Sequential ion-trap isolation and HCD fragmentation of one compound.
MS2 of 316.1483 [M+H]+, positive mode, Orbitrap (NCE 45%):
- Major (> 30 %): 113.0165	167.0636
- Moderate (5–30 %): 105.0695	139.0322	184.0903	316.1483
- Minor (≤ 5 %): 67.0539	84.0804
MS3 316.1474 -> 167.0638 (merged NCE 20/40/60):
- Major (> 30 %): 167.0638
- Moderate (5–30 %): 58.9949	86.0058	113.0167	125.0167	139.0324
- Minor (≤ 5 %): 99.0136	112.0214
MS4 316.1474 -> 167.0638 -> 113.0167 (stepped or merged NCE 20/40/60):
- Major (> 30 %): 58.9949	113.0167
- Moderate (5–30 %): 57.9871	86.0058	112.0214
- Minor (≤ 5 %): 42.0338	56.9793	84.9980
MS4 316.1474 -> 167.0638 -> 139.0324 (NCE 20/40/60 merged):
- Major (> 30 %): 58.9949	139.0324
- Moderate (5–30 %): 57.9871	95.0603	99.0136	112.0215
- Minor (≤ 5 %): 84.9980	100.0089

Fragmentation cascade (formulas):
C17H22N3OS+ -(C9H11NO)-> C8H11N2S+ -(C4H6)-> C4H5N2S+
C17H22N3OS+ -(C9H11NO)-> C8H11N2S+ -(C2H4)-> C6H7N2S+
- Write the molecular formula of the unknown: C17H21N3OS
- Please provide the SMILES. Cc1cccc(CC(=O)NCC2CCCN2c2nccs2)c1
